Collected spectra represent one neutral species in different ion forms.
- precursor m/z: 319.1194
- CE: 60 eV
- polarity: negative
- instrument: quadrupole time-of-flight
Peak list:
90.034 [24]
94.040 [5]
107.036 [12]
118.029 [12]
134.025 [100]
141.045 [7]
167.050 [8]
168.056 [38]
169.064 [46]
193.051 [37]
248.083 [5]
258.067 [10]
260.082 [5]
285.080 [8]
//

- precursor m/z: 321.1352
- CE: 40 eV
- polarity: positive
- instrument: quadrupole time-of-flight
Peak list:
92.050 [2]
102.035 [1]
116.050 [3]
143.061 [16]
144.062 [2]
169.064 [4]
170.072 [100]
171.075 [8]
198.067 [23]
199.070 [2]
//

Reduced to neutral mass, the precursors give 320.1267 from 319.1194 as [M-H]-, 320.1279 from 321.1352 as [M+H]+.
FORMULA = C18H16N4O2
FRAGMENTS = from the [M+H]+ precursor, 198.067 C11H8N3O+, 170.072 C10H8N3+
SMILES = COc1ccccc1NC(=O)c1cccc(Nc2cnccn2)c1
